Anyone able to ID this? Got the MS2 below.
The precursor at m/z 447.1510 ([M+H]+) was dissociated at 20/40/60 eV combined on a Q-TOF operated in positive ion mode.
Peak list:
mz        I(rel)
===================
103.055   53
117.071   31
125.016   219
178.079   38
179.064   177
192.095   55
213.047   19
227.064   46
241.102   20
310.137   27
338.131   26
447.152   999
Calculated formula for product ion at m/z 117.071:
C9H9+
Loss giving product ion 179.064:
C14H17ClO3
Formula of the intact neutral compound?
C23H27ClN2O3S
Translate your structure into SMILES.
CN(C)S(=O)(=O)c1cccc2c1CCN(C(=O)C1(c3ccc(Cl)cc3)CCCC1)C2
